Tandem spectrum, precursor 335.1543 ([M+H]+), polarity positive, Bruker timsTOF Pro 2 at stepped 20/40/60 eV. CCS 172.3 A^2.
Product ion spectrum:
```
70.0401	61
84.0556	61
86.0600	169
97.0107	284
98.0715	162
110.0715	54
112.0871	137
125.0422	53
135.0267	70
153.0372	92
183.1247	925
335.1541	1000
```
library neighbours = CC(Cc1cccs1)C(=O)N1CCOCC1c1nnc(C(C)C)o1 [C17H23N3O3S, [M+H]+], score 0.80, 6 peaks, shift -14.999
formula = C16H22N4O2S
precursor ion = C16H23N4O2S+
smiles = CCn1cnnc1C1CN(C(=O)CCCc2cccs2)CCO1
